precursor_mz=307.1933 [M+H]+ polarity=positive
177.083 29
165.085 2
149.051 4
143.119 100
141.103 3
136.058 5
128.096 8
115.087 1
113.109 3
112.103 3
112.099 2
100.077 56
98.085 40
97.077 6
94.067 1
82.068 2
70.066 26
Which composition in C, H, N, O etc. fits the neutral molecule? C16H23FN4O
Annotated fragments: 177.083 C10H10FN2+; 149.051 C8H6FN2+; 143.119 C7H15N2O+; 128.096 C6H12N2O+; 100.077 C5H10NO+; 98.085 C5H10N2+; 97.077 C5H9N2+; 70.066 C4H8N+
Detected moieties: alcohol; tertiary amine; benzene ring; piperazine; imidazole; aryl fluoride
SMILES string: CCn1c(CN2CCN(CCO)CC2)nc2cc(F)ccc21
Which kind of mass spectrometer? Bruker timsTOF Pro 2
Which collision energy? 40 eV
Collision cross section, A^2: 170.2
